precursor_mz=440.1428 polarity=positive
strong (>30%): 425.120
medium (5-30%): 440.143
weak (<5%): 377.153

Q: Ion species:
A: [M+H]+
Q: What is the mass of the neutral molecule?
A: 439.1354
Q: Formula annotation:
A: C26H21N3O2S
Q: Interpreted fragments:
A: 425.120 C25H19N3O2S+
Q: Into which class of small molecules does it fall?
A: Azoles / Imidazoles
Q: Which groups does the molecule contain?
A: methoxy, benzene ring, pyridine, imidazole
Q: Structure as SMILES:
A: COc1ccc2cc(-c3nc(-c4ccc([S+](C)[O-])cc4)[nH]c3-c3ccncc3)ccc2c1
Q: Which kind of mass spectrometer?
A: Orbitrap ID-X
Q: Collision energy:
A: 30% (normalized)
